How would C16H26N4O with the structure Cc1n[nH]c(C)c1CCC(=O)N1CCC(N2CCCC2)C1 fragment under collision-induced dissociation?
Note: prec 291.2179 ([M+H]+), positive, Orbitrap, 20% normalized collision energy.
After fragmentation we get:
(70.065,4%)[C4H8N+] (141.139,11%)[C8H17N2+] (151.087,4%)[C8H11N2O+]
(220.145,9%)[C12H18N3O+] (263.187,2%)[C14H23N4O+] (291.218,100%)[C16H27N4O+]
